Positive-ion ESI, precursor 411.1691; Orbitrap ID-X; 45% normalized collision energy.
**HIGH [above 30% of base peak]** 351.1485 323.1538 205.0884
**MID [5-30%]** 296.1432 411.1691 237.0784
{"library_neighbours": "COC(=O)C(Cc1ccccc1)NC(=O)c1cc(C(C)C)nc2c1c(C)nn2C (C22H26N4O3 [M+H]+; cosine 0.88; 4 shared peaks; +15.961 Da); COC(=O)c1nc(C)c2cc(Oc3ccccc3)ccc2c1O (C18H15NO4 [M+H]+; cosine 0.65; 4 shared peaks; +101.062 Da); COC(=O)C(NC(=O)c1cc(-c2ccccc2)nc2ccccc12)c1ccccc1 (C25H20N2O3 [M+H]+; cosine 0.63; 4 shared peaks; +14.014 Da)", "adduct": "[M+H]+", "neutral_mass": "410.1630", "formula": "C26H22N2O3", "precursor_ion": "C26H23N2O3+", "fragments": "351.1485 C24H19N2O+; 323.1538 C23H19N2+; 205.0884 C15H11N+", "rdbe": "17", "smiles": "COC(=O)C(Cc1ccccc1)NC(=O)c1cc(-c2ccccc2)nc2ccccc12"}
